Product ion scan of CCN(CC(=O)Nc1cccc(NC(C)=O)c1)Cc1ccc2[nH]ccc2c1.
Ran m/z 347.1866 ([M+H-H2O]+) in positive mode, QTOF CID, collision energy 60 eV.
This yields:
Mass | relative abundance | annotation
77.039 | 12 | C6H5+
78.034 | 3 | C5H4N+
104.050 | 21 | C7H6N+
123.056 | 32 | 
132.045 | 100 | C8H6NO+
